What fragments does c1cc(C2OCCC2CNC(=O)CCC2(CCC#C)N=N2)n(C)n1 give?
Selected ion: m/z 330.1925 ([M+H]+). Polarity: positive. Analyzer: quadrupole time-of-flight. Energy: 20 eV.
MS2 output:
strong (>30%): 153.1031 165.1032
medium (5-30%): 83.0495 330.1927
weak (<5%): 79.0547 91.0545 93.0703 95.0607 106.0658 135.0920 147.0918 150.0914 182.1304 302.1865
CCS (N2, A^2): 169.2
